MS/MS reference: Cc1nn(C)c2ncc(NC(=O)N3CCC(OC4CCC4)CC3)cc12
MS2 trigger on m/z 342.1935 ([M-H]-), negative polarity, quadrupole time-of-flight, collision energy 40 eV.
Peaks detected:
Peak m/z: 161.0816 173.0405 187.0630 230.0202
Height: 16 9 100 5
ion: [C8H9N4-] - [C9H7N4O-] -
Collision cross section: 207.8
